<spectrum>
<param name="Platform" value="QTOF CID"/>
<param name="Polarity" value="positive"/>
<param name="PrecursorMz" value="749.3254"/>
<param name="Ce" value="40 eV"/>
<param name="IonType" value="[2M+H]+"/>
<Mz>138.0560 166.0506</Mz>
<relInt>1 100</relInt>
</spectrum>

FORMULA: C18H22N4O5
SMILES: Cc1cc(O)cc(=O)n1CC(=O)N1CCOC(C)C1c1nc(C2CC2)no1
